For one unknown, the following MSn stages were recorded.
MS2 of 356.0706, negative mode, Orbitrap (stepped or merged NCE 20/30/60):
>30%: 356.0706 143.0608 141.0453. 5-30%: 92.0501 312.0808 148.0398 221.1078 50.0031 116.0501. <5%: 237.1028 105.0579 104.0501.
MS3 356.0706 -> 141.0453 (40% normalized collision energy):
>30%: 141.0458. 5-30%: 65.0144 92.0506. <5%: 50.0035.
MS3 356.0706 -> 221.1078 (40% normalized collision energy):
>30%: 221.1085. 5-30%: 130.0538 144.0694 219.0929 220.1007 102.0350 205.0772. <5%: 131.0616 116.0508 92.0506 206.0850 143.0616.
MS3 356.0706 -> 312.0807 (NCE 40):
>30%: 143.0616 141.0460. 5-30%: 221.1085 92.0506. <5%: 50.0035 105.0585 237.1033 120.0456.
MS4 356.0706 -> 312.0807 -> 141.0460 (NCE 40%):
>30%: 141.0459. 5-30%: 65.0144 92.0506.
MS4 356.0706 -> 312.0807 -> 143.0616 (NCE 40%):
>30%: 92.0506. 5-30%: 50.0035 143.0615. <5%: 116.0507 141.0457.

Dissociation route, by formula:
C17H14N3O4S- -(C8H9NO4S)-> C9H5N2-
C17H14N3O4S- -(CO2)-> C16H14N3O2S- -(C7H9NO2S)-> C9H5N2-
C17H14N3O4S- -(CO2)-> C16H14N3O2S- -(C7H7NO2S)-> C9H7N2-
1. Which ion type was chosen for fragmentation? [M-H]-
2. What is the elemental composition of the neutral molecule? C17H15N3O4S
3. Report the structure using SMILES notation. n1cc(S(=O)(=O)Nc2cc(C)cc(C(=O)O)c2)cn1-c1ccccc1
